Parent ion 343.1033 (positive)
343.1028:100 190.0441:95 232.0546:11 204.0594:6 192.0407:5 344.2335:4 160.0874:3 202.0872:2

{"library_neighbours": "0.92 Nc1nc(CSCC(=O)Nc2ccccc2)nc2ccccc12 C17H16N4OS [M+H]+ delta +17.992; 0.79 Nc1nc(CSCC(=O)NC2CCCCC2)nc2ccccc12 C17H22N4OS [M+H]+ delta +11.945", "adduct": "[M+H]+", "formula": "C17H15FN4OS", "smiles": "N(C(=O)CSCc1nc(N)c2ccccc2n1)c1cccc(F)c1", "name": "2-{[(4-aminoquinazolin-2-yl)methyl]sulfanyl}-N-(3-fluorophenyl)acetamide", "instrument": "Bruker timsTOF Pro 2", "collision_energy": "20 eV", "ccs": "179.1"}
